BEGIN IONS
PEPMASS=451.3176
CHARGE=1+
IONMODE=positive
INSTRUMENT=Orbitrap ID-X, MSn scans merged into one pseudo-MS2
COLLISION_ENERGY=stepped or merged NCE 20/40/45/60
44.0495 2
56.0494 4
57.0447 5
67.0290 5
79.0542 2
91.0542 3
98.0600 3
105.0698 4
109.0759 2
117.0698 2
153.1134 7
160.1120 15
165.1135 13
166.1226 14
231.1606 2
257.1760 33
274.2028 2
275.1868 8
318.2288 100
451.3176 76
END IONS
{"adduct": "[M+H]+", "formula": "C26H38N6O", "diagnostic_ions": "91.0542 = benzyl/tropylium", "groups": "amide; tertiary amine; benzene ring; piperidine; pyrimidine", "name": "3-{1-[6-(PROPYLAMINO)PYRIMIDIN-4-YL]PIPERIDIN-4-YL}-N-[2-(1,2,3,4-TETRAHYDROISOQUINOLIN-2-YL)ETHYL]PROPANAMIDE", "smiles": "CCCNc1cc(N2CCC(CCC(=O)NCCN3CCc4ccccc4C3)CC2)ncn1"}
